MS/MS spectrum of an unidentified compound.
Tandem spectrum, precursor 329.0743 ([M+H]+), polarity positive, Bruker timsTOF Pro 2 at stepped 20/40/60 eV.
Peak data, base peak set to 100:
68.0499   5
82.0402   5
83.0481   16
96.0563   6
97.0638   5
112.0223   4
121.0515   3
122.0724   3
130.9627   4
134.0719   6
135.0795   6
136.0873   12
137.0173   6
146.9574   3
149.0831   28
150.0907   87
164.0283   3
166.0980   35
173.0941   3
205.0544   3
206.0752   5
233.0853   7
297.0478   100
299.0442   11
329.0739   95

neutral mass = 328.0664
precursor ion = C12H17N4O3S2+
fragments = 297.0478 C11H13N4O2S2+, 166.0980 C8H12N3O+, 149.0831 C7H9N4+
neutral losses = CH4O (methanol) to 297.0478
formula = C12H16N4O3S2
rdbe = 7
groups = methoxy; sulfonamide; thiophene
smiles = COCc1nc2n(n1)CCCC2NS(=O)(=O)c1cccs1
name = N-[2-(methoxymethyl)-5H,6H,7H,8H-[1,2,4]triazolo[1,5-a]pyridin-8-yl]thiophene-2-sulfonamide
